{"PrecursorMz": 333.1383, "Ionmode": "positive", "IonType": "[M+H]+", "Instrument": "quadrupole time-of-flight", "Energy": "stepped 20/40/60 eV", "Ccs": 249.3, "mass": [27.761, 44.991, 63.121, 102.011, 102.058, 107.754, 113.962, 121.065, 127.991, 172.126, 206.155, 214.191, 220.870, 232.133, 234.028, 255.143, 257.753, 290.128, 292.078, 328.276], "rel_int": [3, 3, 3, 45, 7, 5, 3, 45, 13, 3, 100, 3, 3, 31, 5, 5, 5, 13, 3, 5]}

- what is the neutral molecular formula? C16H20N4O2S
- Structure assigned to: 2-(4-methoxyphenyl)-N-(1,3,4-thiadiazol-2-yl)azepane-1-carboxamide
- Top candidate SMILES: COc1ccc(C2CCCCCN2C(=O)Nc2nncs2)cc1
